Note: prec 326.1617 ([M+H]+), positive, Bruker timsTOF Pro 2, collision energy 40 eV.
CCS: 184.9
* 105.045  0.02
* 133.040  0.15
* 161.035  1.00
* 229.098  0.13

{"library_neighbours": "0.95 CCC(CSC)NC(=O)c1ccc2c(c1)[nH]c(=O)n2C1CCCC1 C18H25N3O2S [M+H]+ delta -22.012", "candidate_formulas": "C12H22F3N5S (-1.2 ppm), C17H19N5O2 (+1.7 ppm), C14H20FN5O3 (-1.8 ppm), C14H23ClF3N3 (+3.6 ppm), C11H21F2N5O4 (-5.3 ppm); 31 CHNOPSFCl formulas within 10 ppm", "formula": "C17H19N5O2", "precursor_ion": "C17H20N5O2+", "fragments": "229.098 C13H13N2O2+, 161.035 C8H5N2O2+, 133.040 C7H5N2O+", "rdbe": "11", "smiles": "O=C(NCc1cc[nH]n1)c1ccc2c(c1)[nH]c(=O)n2C1CCCC1"}
